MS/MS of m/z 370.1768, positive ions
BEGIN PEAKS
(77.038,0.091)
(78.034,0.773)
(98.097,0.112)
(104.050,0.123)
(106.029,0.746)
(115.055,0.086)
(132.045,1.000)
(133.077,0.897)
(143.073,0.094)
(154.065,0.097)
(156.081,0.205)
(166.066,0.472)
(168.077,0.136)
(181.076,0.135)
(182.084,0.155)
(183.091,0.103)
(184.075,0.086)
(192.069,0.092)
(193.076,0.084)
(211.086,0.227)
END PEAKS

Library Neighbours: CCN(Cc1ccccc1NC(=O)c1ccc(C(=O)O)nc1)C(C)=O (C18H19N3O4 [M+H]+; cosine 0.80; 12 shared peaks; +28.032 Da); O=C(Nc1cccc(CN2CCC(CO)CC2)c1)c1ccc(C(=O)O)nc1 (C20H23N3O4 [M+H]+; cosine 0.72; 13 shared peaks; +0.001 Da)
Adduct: [M+H]+
Neutral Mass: 369.1689
Candidate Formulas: C20H23N3O4 (+1.8 ppm), C10H21F2N9O4 (+2.9 ppm), C14H25F2N3O6 (-4.4 ppm), C13H28N3O7P (+8.2 ppm); 66 CHNOPSFCl formulas within 10 ppm
Formula: C20H23N3O4
Fragments: 211.086 C13H11N2O+; 182.084 C12H10N2+; 181.076 C12H9N2+; 156.081 C11H10N+; 133.077 C8H9N2+; 132.045 C8H6NO+; 106.029 C6H4NO+; 78.034 C5H4N+
Rdbe: 11
Smiles: CC1CN(Cc2ccccc2NC(=O)c2ccc(C(=O)O)nc2)CC(C)O1
Instrument: Bruker timsTOF Pro 2
Collision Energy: 60 eV
Ccs: 193.6
